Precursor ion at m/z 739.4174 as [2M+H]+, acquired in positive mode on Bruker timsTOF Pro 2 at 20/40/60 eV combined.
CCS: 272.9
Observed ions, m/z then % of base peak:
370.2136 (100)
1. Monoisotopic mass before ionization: 369.2052
2. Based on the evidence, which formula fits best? C21H27N3O3
3. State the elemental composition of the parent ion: C42H55N6O6+
4. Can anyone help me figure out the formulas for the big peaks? 370.2136 C21H28N3O3+
5. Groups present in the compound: carboxylic acid; amide; benzene ring; pyrazole
6. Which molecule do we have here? 3-(1-{4-[cyclopropyl(propyl)carbamoyl]phenyl}-3,5-dimethyl-1H-pyrazol-4-yl)propanoic acid
7. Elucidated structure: CCCN(C(=O)c1ccc(-n2nc(C)c(CCC(=O)O)c2C)cc1)C1CC1
